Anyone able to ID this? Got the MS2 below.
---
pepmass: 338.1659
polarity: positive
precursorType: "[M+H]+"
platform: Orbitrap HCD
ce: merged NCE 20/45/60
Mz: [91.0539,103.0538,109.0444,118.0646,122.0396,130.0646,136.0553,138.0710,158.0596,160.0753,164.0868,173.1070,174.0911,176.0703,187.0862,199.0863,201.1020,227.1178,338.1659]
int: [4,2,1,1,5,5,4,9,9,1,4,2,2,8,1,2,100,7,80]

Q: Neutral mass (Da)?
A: 337.1590
Q: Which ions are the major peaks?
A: 227.1178 C14H15N2O+, 201.1020 C12H13N2O+, 164.0868 C10H11FN+, 158.0596 C10H8NO+, 138.0710 C8H9FN+, 136.0553 C8H7FN+, 130.0646 C9H8N+, 122.0396 C7H5FN+
Q: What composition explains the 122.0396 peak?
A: C7H5FN+
Q: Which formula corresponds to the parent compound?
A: C20H20FN3O
Q: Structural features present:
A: phenol, aniline nitrogen, benzene ring, pyridine, piperazine, aryl fluoride
Q: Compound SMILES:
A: Cc1cc(N2CCN(c3ccc(F)cc3)CC2)nc2cc(O)ccc12
